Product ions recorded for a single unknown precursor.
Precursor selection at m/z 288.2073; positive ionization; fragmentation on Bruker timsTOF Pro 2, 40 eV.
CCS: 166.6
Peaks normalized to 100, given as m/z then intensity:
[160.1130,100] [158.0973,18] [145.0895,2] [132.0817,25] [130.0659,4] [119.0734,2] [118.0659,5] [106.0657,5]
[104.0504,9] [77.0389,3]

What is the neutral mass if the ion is [M+H]+? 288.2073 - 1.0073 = 287.2000 Da.
Mass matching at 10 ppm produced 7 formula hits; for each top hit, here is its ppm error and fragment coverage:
C17H25N3O +0.9 ppm, 100%
C7H23F2N9O +2.3 ppm, 11%
C14H26FN3O2 -3.1 ppm, 0%
C12H25F4N3 +5.4 ppm, 0%
C10H22FN9 +6.3 ppm, 75%
The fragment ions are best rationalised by C17H25N3O (delta +0.9 ppm, RDBE 7).
What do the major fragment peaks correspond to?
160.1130 C11H14N+, loss of C6H12N2O
158.0973 C11H12N+, loss of C6H14N2O
132.0817 C9H10N+, loss of C8H16N2O
130.0659 C9H8N+, loss of C8H18N2O
118.0659 C8H8N+, loss of C9H18N2O
106.0657 C7H8N+, loss of C10H18N2O
104.0504 C7H6N+, loss of C10H20N2O
Answer: C17H25N3O, CC1(C)CNC(=O)C1NCC1CCCN1c1ccccc1
